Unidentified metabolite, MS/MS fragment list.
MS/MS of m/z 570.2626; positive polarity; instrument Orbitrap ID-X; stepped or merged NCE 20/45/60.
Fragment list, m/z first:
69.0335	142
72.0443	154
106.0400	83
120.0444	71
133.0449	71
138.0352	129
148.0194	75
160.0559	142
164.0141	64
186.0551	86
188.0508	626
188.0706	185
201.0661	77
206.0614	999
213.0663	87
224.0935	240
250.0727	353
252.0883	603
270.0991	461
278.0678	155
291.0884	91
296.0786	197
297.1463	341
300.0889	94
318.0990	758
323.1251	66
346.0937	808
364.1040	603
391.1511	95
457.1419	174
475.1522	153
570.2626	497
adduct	[M+H]+
formula	C31H32FN7O3
smiles	CN(C)C(=O)c1cc2cnc(Nc3ccc(NC(=O)C4(C(=O)Nc5ccc(F)cc5)CC4)cc3)nc2n1C1CCCC1
name	CDK9-IN-8
